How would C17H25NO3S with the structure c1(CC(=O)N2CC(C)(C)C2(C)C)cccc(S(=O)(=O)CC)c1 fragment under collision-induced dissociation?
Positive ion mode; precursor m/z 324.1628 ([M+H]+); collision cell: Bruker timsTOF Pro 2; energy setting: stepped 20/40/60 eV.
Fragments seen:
324.1629 100
183.0481 75
240.0688 61
155.0170 22
90.0471 21
165.0667 21
268.1000 12
91.0546 12
107.0498 8
89.0397 7
118.0419 6
Collision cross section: 181.2
